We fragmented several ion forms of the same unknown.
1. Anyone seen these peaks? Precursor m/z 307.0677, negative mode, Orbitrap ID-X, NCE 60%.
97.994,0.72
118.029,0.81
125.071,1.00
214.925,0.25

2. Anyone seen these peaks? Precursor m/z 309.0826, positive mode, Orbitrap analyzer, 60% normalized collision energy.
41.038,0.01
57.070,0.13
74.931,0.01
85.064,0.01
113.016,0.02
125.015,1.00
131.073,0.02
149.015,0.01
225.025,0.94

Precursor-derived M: 308.0750 from 307.0677 as [M-H]-; 308.0753 from 309.0826 as [M+H]+.
Formula: C15H17ClN2OS
Fragments: from the [M-H]- precursor, 97.994 C3H2N2S-
Smiles: CCCCC(=O)Nc1ncc(Cc2ccccc2Cl)s1
